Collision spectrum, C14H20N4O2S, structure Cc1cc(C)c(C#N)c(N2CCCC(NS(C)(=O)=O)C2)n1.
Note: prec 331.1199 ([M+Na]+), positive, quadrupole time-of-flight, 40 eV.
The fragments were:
mz[89.039]=5 = C7H5+; mz[109.077]=4; mz[126.008]=6; mz[126.010]=14; mz[126.012]=7; mz[131.063]=10 = C5H11N2S+; mz[137.099]=6; mz[139.087]=6; mz[144.043]=8; mz[145.066]=4; mz[147.041]=5; mz[151.082]=4; mz[160.083]=5; mz[160.087]=15 = C9H10N3+; mz[160.090]=11; mz[175.053]=7; mz[192.138]=14; mz[197.112]=6; mz[214.133]=100 = C13H16N3+; mz[331.122]=20 = C14H20N4NaO2S+
